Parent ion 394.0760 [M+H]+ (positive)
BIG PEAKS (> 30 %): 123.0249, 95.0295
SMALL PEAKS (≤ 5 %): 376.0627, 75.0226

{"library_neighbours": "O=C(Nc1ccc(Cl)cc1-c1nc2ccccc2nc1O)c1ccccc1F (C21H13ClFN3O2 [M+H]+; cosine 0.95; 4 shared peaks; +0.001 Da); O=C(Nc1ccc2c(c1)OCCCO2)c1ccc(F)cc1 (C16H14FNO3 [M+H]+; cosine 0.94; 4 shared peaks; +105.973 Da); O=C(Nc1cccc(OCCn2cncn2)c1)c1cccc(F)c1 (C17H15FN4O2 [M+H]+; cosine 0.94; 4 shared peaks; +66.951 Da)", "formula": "C21H13ClFN3O2", "smiles": "O=C(Nc1ccc(Cl)cc1-c1nc2ccccc2nc1O)c1cccc(F)c1", "name": "N-[4-chloro-2-(3-hydroxyquinoxalin-2-yl)phenyl]-3-fluorobenzamide", "instrument": "Bruker timsTOF Pro 2", "collision_energy": "40 eV", "ccs": "190.3"}
